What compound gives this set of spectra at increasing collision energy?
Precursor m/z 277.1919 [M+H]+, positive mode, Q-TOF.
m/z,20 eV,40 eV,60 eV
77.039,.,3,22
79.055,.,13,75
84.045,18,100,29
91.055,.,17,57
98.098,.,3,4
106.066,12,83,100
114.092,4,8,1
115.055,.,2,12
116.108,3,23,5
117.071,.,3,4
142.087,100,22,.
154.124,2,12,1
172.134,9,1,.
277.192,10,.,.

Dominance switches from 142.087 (C7H12NO2+) to 106.066 (C7H8N+) across the collision energy range.
For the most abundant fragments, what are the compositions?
154.124 C9H16NO+, 142.087 C7H12NO2+, 116.108 C6H14NO+, 115.055 C9H7+, 106.066 C7H8N+, 91.055 C7H7+, 84.045 C4H6NO+, 79.055 C6H7+
What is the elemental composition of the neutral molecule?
C16H24N2O2
Q: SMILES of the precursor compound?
CC1CN(C(=O)C(C)C(N)c2ccccc2)C(C)CO1
